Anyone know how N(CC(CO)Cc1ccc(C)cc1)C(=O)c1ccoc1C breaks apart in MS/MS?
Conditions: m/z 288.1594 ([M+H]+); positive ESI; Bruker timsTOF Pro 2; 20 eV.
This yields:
INTENSE (>30%): 109.0291 [C6H5O2+]	270.1491 [C17H20NO2+]	145.1019 [C11H13+]. MODERATE (5-30%): 288.1598 [C17H22NO3+]	105.0707 [C8H9+]. FAINT (<5%): 162.1283 [C11H16N+]	138.0555 [C7H8NO2+].
Collision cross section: 164.4
